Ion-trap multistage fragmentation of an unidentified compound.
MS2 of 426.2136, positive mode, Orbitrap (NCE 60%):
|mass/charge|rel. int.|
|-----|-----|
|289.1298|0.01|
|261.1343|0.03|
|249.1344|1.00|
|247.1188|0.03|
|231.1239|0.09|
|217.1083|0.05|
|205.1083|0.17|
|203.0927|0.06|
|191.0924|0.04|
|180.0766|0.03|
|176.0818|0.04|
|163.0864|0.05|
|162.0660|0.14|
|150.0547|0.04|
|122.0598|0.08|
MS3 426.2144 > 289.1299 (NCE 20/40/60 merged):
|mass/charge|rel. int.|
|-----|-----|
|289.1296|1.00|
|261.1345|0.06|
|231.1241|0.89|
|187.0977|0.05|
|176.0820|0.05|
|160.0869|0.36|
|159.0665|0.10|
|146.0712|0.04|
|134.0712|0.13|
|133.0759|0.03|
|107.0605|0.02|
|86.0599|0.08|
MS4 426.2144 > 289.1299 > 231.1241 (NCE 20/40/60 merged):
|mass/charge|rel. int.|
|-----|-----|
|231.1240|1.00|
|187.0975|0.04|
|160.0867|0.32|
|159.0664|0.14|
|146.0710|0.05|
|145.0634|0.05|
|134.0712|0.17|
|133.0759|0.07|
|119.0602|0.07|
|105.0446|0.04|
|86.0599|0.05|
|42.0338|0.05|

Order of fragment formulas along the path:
C22H28N5O4+ -(C8H11NO)-> C14H17N4O3+ -(C2H2O2)-> C12H15N4O+
Question: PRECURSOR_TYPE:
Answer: [M+H]+
Question: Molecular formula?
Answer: C22H27N5O4
Question: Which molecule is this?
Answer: 2-[5,6-DIMETHYL-2-(MORPHOLIN-4-YL)-4-OXO-3H,4H,5H-PYRROLO[3,2-D]PYRIMIDIN-3-YL]-N-(4-ETHOXYPHENYL)ACETAMIDE
Question: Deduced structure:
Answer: CCOc1ccc(NC(=O)Cn2c(N3CCOCC3)nc3cc(C)n(C)c3c2=O)cc1
